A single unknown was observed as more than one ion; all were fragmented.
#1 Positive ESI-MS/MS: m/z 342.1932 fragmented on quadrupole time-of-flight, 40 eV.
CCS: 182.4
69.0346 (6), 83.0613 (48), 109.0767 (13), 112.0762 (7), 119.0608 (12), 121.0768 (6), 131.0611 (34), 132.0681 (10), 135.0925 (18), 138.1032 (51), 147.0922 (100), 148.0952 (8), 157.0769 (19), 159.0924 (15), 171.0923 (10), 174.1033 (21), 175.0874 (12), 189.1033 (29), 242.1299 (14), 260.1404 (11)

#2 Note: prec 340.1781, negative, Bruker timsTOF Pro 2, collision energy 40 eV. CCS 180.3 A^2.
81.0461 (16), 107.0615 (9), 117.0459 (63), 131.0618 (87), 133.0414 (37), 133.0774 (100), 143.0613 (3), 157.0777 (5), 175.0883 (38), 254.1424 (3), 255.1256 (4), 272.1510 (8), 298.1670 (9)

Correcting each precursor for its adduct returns 341.1859 from 342.1932 as [M+H]+; 341.1854 from 340.1781 as [M-H]-.
Composition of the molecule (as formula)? C18H23N5O2. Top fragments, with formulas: from the [M-H]- precursor, 175.0883 C10H11N2O-; 133.0774 C8H9N2-; 133.0414 C7H5N2O-; 131.0618 C8H7N2-; 117.0459 C7H5N2-. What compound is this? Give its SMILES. Cc1cnn(CCNCC(=O)N2c3ccccc3NC(=O)CC2C)c1.
